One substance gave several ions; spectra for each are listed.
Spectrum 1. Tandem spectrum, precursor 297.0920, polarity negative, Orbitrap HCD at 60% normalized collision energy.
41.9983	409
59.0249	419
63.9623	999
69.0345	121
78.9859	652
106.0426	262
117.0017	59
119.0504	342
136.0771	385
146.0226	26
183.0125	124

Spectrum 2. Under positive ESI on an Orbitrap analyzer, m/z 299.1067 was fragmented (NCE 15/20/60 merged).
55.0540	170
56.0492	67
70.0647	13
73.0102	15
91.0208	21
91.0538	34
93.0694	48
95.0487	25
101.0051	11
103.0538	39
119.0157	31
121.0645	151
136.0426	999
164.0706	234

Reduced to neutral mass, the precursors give 298.0993 from 297.0920 as [M-H]-; 298.0994 from 299.1067 as [M+H]+.
1. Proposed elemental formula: C13H18N2O4S
2. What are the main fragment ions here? from the [M-H]- precursor, 136.0771 C8H10NO-; 78.9859 CH3O2S-; 63.9623 O2S-; 59.0249 CH3N2O-; 41.9983 CNO-
3. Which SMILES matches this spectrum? O=C(NCCc1ccc(O)cc1)NC1CCS(=O)(=O)C1
